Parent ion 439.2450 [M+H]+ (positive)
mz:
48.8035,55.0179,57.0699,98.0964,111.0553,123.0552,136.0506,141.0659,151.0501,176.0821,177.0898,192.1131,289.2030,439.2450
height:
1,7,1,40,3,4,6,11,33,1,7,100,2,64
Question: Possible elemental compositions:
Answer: C23H30N6O3 (-0.5 ppm), C22H34N2O7 (+2.6 ppm), C31H31FO (+4.2 ppm); 52 CHNOPSFCl formulas within 5 ppm
Question: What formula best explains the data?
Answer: C23H30N6O3
Question: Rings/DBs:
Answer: 12
Question: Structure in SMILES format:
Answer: Cc1cc(=O)n(CC(=O)N2CCC(COc3ccc4nc(C(C)(C)C)cn4n3)CC2)cn1
Question: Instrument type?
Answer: Orbitrap ID-X
Question: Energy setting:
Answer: stepped or merged NCE 20/45/60
